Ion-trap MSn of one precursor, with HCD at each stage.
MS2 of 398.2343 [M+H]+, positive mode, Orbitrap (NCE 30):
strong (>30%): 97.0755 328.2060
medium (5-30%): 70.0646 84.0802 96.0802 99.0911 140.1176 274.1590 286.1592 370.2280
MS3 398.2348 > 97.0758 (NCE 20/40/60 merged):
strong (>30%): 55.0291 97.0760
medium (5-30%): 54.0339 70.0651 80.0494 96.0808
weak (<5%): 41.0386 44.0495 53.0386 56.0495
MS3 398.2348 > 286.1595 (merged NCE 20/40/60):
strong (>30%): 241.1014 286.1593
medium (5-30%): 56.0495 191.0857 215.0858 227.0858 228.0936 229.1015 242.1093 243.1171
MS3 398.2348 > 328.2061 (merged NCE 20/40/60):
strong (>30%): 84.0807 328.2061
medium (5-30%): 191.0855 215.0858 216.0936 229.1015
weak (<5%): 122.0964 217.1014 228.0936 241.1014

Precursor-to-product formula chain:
C25H28N5+ -(C4H8N4)-> C21H20N+
C25H28N5+ -(CH2N4)-> C24H26N+
{"formula": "C25H27N5", "class": "Benzenoids / Dibenzocycloheptenes", "name": "AT-56", "smiles": "C1=Cc2ccccc2C(=C2CCN(CCCCc3nn[nH]n3)CC2)c2ccccc21"}
